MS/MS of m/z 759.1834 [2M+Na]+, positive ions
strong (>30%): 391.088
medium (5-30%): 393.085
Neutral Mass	368.0977
Formula	C15H20N4O3S2
Rdbe	8
Instrument	Bruker timsTOF Pro 2
Collision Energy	stepped 20/40/60 eV
Ccs	247.8
